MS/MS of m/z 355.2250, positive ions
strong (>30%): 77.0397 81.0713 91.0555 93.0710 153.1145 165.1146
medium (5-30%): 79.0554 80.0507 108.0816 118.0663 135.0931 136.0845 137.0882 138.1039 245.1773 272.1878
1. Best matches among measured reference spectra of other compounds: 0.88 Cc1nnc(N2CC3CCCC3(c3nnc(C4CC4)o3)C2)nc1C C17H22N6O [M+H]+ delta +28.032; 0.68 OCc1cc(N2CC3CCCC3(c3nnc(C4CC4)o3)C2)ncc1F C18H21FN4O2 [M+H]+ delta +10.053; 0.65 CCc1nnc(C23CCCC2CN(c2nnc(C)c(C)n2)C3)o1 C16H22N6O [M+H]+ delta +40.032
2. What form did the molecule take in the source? [M+H]+
3. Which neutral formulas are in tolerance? C17H35ClO5 (+1.2 ppm), C19H26N6O (+2.6 ppm), C19H34N2S2 (+3.9 ppm); 33 CHNOPSFCl formulas within 10 ppm
4. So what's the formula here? C19H26N6O
5. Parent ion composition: C19H27N6O+
6. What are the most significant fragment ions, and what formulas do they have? 165.1146 C8H13N4+; 153.1145 C7H13N4+; 91.0555 C7H7+
7. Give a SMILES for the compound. C12(c3nnc(C4CC4)o3)CCCC1CN(c1nnc(CC)c(CC)n1)C2
8. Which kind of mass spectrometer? Bruker timsTOF Pro 2
9. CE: 60 eV
10. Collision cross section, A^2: 190.2
